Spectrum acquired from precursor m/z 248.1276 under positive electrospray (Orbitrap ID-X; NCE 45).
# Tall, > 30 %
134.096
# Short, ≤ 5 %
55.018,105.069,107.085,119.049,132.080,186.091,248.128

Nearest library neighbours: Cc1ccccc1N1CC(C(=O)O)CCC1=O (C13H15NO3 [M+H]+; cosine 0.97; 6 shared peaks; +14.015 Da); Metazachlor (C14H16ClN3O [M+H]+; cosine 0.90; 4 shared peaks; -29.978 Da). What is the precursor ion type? [M+H]+. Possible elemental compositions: C12H19F2NS (-1.2 ppm), C9H18ClN5O (+1.4 ppm), C14H17NO3 (-2.1 ppm), C7H14FN7O2 (+4.1 ppm); 7 CHNOPSFCl formulas within 5 ppm. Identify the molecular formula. C14H17NO3. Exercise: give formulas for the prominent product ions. 134.096 C9H12N+. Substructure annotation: carboxylic acid, lactam, benzene ring. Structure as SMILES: Cc1ccc(N2CC(C(=O)O)CCC2=O)cc1C.
